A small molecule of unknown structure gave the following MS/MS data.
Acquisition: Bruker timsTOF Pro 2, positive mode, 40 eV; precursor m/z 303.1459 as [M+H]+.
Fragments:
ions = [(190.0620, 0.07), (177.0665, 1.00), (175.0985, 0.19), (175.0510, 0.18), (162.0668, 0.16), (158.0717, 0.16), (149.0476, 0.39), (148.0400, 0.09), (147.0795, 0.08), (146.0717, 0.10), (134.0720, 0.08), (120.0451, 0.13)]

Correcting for [M+H]+, the parent compound comes out at 303.1459 - 1.0073 = 302.1386 Da.
Entry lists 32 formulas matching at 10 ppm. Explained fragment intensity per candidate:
C15H18N4O3 +2.4 ppm, 100%
C10H19ClN8O +5.3 ppm, 77%
C9H19N8O2P +5.8 ppm, 84%
Highest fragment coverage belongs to C15H18N4O3, which deviates by +2.4 ppm and has RDBE 9.
Major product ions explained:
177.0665 C9H9N2O2+, loss of C6H10N2O
175.0510 C9H7N2O2+, loss of C6H12N2O
148.0400 C8H6NO2+, loss of C7H13N3O
134.0720 C7H8N3+, loss of C8H11NO3
120.0451 C7H6NO+, loss of C8H13N3O2
Cleavage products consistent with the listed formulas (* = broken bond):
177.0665 *CNc1ccc2oc(=O)n(C)c2c1
175.0510 *CNc1ccc2oc(=O)n(C)c2c1
148.0400 *c1ccc2oc(=O)n(C)c2c1
Match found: C15H18N4O3 / c1(CC(C)C)nc(CNc2ccc3oc(=O)n(C)c3c2)no1
